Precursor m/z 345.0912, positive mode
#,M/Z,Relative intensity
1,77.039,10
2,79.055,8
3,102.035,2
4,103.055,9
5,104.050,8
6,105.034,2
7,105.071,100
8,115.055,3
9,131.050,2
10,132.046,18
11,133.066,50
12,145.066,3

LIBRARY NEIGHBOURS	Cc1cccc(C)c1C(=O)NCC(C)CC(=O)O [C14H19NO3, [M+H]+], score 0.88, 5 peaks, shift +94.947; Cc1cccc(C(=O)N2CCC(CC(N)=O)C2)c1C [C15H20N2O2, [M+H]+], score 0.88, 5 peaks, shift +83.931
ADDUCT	[M+H]+
CANDIDATE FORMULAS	C11H19Cl2F5N2 (-1.8 ppm), C17H16N2O4S (+2.5 ppm), C18H9FN6O (+5.0 ppm), C17H17ClN4S (-6.7 ppm), C8H15F3N8S2 (+7.6 ppm); 103 CHNOPSFCl formulas within 10 ppm
FORMULA	C17H16N2O4S
FRAGMENTS	133.066 C9H9O+, 132.046 C8H6NO+, 105.071 C8H9+, 103.055 C8H7+, 77.039 C6H5+
GROUPS	sulfonamide; benzene ring
SMILES	O=S(=O)(Cc1noc2ccccc12)NC1COc2ccccc2C1
NAME	1-(1,2-benzoxazol-3-yl)-N-(3,4-dihydro-2H-1-benzopyran-3-yl)methanesulfonamide
INSTRUMENT	Bruker timsTOF Pro 2
COLLISION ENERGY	40 eV
CCS	171.0
